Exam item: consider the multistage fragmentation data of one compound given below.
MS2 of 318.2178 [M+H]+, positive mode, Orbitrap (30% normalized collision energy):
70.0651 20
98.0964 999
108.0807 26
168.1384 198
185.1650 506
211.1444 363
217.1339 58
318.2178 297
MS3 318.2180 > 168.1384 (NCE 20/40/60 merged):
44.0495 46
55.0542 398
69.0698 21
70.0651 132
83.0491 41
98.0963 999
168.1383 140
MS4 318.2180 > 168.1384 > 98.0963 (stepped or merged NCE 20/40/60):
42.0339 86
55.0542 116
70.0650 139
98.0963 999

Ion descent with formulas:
C18H28N3O2+ -(C8H10N2O)-> C10H18NO+ -(C4H6O)-> C6H12N+
Give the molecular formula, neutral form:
C18H27N3O2
SMILES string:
Cc1cccc(NC(=O)NC2CCN(CC3CCOC3)CC2)c1
